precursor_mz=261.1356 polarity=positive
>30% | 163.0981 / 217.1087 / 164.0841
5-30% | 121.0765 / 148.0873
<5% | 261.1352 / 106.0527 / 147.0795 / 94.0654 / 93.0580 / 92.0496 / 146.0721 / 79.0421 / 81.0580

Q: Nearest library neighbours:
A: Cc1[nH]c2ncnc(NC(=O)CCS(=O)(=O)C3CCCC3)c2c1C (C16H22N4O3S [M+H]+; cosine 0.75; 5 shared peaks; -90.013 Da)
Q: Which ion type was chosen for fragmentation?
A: [M+H]+
Q: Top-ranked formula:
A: C13H16N4O2
Q: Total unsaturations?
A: 8
Q: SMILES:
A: CN(C)c1ccnc(-c2noc(C3CC(O)C3)n2)c1
Q: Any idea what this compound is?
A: (1s,3s)-3-{3-[4-(dimethylamino)pyridin-2-yl]-1,2,4-oxadiazol-5-yl}cyclobutan-1-ol
Q: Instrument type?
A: Bruker timsTOF Pro 2
Q: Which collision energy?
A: 40 eV
